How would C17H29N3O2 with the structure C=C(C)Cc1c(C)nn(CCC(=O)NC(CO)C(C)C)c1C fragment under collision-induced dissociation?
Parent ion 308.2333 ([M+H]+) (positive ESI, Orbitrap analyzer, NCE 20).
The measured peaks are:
205.1331 = 999; 308.2328 = 778;
140.1066 = 768; 151.1226 = 631;
158.1171 = 476
